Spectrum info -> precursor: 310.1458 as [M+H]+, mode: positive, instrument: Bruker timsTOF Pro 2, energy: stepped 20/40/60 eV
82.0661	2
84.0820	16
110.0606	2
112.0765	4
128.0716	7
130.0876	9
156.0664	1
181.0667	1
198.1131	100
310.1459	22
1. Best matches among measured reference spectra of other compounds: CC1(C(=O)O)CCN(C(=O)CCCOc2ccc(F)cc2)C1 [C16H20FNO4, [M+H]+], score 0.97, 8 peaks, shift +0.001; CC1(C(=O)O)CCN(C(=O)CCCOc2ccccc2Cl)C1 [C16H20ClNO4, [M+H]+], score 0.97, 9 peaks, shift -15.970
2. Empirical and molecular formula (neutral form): C16H20FNO4
3. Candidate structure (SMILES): CC1(C(=O)O)CCN(C(=O)CCCOc2cccc(F)c2)C1
